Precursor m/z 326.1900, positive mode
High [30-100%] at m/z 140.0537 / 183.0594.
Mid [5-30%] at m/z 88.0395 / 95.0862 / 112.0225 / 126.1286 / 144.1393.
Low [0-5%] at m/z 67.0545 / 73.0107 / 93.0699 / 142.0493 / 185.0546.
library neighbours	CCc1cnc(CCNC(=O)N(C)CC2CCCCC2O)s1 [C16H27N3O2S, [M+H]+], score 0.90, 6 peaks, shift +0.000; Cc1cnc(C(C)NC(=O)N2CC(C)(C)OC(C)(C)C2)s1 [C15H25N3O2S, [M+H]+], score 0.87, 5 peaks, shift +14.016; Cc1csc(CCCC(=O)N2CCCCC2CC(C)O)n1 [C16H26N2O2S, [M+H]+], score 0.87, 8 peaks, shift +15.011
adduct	[M+H]+
formula	C16H27N3O2S
fragments	183.0594 C8H11N2OS+; 144.1393 C8H18NO+; 140.0537 C7H10NS+; 126.1286 C8H16N+; 112.0225 C5H6NS+; 95.0862 C7H11+
name	1-[(2-hydroxycyclohexyl)methyl]-1-methyl-3-[3-(4-methyl-1,3-thiazol-2-yl)propyl]urea
smiles	Cc1csc(CCCNC(=O)N(C)CC2CCCCC2O)n1
instrument	Bruker timsTOF Pro 2
collision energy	40 eV
ccs	179.2
